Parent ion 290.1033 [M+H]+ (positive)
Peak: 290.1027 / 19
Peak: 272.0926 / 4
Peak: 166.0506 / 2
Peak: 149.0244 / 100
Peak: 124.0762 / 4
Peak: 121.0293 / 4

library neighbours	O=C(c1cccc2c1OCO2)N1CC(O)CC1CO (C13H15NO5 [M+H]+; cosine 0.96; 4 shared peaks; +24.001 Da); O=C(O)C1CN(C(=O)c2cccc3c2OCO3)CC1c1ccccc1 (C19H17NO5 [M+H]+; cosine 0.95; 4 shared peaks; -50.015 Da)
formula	C15H15NO5
fragments	149.0244 C8H5O3+, 124.0762 C7H10NO+, 121.0293 C7H5O2+
smiles	c12c(cccc1C(=O)N1C3CCC1C(C(=O)O)C3)OCO2
instrument	Bruker timsTOF Pro 2
collision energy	20/40/60 eV combined
